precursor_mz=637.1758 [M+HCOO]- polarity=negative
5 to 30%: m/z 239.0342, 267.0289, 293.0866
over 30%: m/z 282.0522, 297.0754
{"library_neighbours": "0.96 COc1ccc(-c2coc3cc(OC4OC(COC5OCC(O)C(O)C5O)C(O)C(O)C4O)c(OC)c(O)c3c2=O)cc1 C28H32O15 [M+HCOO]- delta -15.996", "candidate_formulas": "C21H41Cl2F3N2O5S2 (-1.7 ppm), C39H23F3N2O (+2.3 ppm), C28H32O14 (-2.7 ppm), C17H34ClF5N8O3S2 (-4.7 ppm); 415 CHNOPSFCl formulas within 5 ppm", "formula": "C28H32O14", "class": "Isoflavonoid O-glycosides", "np_class": "Shikimates and Phenylpropanoids > Isoflavonoids", "smiles": "COc1ccc(-c2coc3c(OC)c(OC4OC(COC5OCC(O)(CO)C5O)C(O)C(O)C4O)ccc3c2=O)cc1", "reported_from": "Glycosmis pentaphylla", "instrument": "Orbitrap ID-X", "collision_energy": "stepped or merged NCE 15/20/60"}
